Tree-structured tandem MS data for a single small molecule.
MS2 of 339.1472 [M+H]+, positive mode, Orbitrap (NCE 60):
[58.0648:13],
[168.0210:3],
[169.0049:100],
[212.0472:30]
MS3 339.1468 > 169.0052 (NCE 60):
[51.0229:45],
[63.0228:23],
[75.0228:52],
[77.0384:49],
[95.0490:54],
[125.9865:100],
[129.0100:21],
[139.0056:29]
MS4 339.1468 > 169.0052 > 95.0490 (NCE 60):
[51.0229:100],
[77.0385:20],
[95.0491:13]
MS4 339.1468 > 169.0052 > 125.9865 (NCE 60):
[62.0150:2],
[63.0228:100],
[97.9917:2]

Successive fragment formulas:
C17H24ClN2O3+ -(C9H18N2O)-> C8H6ClO2+ -(C2H3O)-> C6H3ClO+
Question: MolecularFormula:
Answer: C17H23ClN2O3
Question: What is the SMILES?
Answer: CCN1CCC2(CC1)OCCN2C(=O)c1ccc(OC)c(Cl)c1
Question: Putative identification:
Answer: 4-(3-chloro-4-methoxybenzoyl)-8-ethyl-1-oxa-4,8-diazaspiro[4.5]decane
